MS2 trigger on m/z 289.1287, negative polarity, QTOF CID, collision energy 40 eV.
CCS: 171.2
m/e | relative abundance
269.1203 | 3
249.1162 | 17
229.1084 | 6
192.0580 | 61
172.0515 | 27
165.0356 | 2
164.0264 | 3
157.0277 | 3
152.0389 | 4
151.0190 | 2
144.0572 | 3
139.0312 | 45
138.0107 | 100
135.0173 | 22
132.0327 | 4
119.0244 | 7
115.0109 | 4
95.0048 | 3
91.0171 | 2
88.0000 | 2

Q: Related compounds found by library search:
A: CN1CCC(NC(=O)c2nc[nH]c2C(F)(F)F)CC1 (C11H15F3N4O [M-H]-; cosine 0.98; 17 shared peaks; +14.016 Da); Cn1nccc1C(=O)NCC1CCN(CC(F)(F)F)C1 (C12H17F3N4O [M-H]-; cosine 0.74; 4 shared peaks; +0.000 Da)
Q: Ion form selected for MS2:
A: [M-H]-
Q: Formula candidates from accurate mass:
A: C12H17F3N4O (+1.8 ppm), C10H22N6S2 (+4.3 ppm), C9H18N6O5 (+7.3 ppm); 21 CHNOPSFCl formulas within 10 ppm
Q: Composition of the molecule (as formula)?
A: C12H17F3N4O
Q: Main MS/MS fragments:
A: 249.1162 C12H14FN4O-; 192.0580 C9H7FN3O-; 172.0515 C9H6N3O-; 138.0107 C5HFN3O-; 135.0173 C4H2F3N2-
Q: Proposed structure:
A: CCN1CCC(NC(=O)c2nc[nH]c2C(F)(F)F)CC1
